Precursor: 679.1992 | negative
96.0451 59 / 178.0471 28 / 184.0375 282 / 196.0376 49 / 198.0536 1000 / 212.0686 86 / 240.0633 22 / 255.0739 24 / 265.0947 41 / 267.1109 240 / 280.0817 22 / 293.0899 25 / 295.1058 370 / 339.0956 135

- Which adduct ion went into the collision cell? [2M-H]-
- So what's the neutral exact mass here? 340.1035
- Candidate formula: C16H15F3N2O3
- Precursor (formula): C32H29F6N4O6-
- MS2 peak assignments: 198.0536 C10H7F3N-, 96.0451 C5H6NO-
- Identify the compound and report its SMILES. Cn1c(C(=O)N(CC(=O)O)C2CC2)cc2cc(C(F)(F)F)ccc21
- Instrument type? Bruker timsTOF Pro 2
- CE: 60 eV
- Collision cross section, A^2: 247.4
